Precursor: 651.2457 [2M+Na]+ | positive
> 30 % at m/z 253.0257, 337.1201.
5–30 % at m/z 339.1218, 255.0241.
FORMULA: C14H22N2O4S
INSTRUMENT: Bruker timsTOF Pro 2
COLLISION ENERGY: 60 eV
CCS: 244.6
